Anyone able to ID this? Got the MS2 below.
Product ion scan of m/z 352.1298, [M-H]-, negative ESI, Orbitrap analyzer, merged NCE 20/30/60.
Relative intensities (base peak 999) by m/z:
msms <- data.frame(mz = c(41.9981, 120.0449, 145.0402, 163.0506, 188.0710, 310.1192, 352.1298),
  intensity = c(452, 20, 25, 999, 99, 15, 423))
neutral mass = 353.1376
precursor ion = C19H18N3O4-
fragments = 188.0710 C11H10NO2-; 163.0506 C8H7N2O2-; 41.9981 CNO-
diagnostic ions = 41.9981 = cyanate
formula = C19H19N3O4
rdbe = 12
smiles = c1ccc(C(N)=O)cc1C(=O)NC1CC(=O)N(c2cccc(OC)c2)C1
